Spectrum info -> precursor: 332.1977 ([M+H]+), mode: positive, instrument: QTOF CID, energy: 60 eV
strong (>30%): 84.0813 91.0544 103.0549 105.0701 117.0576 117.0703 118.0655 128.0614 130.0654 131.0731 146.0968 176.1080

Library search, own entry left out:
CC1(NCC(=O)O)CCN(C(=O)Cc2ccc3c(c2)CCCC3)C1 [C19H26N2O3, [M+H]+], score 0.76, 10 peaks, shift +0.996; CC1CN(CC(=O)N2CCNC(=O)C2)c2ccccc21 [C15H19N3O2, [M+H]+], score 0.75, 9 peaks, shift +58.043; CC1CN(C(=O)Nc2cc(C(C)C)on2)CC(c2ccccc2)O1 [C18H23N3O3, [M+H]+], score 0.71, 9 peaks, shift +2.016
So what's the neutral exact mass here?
331.1896
Based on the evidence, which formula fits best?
C18H25N3O3
What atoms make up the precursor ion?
C18H26N3O3+
Q: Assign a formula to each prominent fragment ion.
146.0968 C10H12N+, 131.0731 C9H9N+, 130.0654 C9H8N+, 118.0655 C8H8N+, 117.0703 C9H9+, 117.0576 C8H7N+, 105.0701 C8H9+, 91.0544 C7H7+
Any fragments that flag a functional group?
91.0544 = benzyl/tropylium
Annotated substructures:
amide, lactam, tertiary amine, benzene ring, morpholine
Translate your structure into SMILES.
O=C(CN1CCOC(c2ccccc2)C1)NC1CCCCNC1=O
